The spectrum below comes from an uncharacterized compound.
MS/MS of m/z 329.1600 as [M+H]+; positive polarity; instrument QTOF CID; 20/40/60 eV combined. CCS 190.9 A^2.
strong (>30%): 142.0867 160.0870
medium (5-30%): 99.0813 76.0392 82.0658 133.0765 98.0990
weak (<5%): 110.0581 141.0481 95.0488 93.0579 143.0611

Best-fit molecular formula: C17H20N4O3. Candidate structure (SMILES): c1(-c2cc[nH]n2)ccc(NC(=O)C2(NC(=O)OC)CCCC2)cc1.
